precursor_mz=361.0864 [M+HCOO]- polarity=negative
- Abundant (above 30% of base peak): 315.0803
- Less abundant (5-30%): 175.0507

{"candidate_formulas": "C16H16N2O3S (+0.1 ppm), C19H12F4 (+2.2 ppm), C13H14F2N2O5 (+3.5 ppm), C9H19ClFN4O3P (+4.6 ppm); 34 CHNOPSFCl formulas within 5 ppm", "formula": "C16H16N2O3S", "fragments": "315.0803 C16H15N2O3S-, 175.0507 C9H7N2O2-", "smiles": "CC(=O)Nc1cccc(NC(=O)c2cc3c(s2)CCOC3)c1", "name": "N-(3-acetamidophenyl)-4H,6H,7H-thieno[3,2-c]pyran-2-carboxamide", "instrument": "Orbitrap ID-X", "collision_energy": "NCE 20%"}
